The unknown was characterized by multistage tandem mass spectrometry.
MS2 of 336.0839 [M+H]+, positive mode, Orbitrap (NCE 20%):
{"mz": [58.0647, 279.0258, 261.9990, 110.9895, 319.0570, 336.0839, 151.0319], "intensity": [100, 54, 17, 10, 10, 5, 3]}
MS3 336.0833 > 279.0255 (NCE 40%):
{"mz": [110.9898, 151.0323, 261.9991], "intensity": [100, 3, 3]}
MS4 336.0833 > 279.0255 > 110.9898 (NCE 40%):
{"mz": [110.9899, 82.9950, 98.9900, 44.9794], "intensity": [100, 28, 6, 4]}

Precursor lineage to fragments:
C15H18N3O2S2+ -(C3H7N)-> C12H11N2O2S2+ -(C7H8N2OS)-> C5H3OS+
FORMULA: C15H17N3O2S2
SMILES: c1(NC(=O)c2cccs2)sc2c(c1C(N)=O)CCN(CC)C2
